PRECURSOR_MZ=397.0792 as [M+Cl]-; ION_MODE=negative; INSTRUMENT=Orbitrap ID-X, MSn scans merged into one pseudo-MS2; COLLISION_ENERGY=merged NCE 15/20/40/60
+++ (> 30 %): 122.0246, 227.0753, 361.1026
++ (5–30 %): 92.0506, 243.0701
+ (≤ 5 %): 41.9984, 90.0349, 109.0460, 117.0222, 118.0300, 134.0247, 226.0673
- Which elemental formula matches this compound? C18H19FN2O3S
- Structure, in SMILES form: c1(C(=O)Nc2ccc(S(=O)(=O)N3CCCC3)cc2)ccc(F)c(C)c1
